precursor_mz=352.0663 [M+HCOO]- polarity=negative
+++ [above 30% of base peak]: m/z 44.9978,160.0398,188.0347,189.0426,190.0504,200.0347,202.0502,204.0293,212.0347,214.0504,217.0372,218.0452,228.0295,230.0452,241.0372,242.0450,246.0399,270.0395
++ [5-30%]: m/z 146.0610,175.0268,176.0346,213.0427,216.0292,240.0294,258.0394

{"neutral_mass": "307.0692", "formula": "C14H13NO7", "fragments": "246.0399 C12H8NO5-, 242.0450 C13H8NO4-, 230.0452 C12H8NO4-, 218.0452 C11H8NO4-, 214.0504 C12H8NO3-, 190.0504 C10H8NO3-, 189.0426 C10H7NO3-, 188.0347 C10H6NO3-", "class": "Benzoquinolines", "smiles": "O=C1NC2C(=CC(O)C(O)C2O)c2cc3c(c(O)c21)OCO3", "name": "Narciclasine", "reported_from": "Hymenocallis littoralis, Lycoris sanguinea, Lycoris radiata, among others", "instrument": "Orbitrap ID-X", "collision_energy": "NCE 60"}
